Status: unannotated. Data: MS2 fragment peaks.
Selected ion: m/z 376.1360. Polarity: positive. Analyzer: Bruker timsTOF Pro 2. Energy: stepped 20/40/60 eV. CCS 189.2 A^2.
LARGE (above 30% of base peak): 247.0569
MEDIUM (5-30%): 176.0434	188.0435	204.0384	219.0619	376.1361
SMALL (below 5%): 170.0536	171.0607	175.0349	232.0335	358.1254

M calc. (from [M+H]+): 376.1360 - 1.0073 = 375.1287 Da
Of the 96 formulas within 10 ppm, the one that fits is C20H19F2NO4 (+1.4 ppm, RDBE 11).
Fragment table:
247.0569 C14H9F2O2+, loss of C6H11NO2
219.0619 C13H9F2O+, loss of C7H11NO3
204.0384 C12H6F2O+, loss of C8H14NO3
188.0435 C12H6F2+, loss of C8H14NO4
176.0434 C11H6F2+, loss of C9H14NO4
For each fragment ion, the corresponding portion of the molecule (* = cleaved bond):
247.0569 *C(=O)c1ccc(-c2ccc(OC)cc2F)cc1F
219.0619 *c1ccc(-c2ccc(OC)cc2F)cc1F
204.0384 *Oc1ccc(-c2ccc(*)c(F)c2)c(F)c1
188.0435 *c1ccc(-c2ccc(*)c(F)c2)c(F)c1
All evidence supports C20H19F2NO4 with the connectivity COc1ccc(-c2ccc(C(=O)N3CCCC(C(=O)O)C3)c(F)c2)c(F)c1.
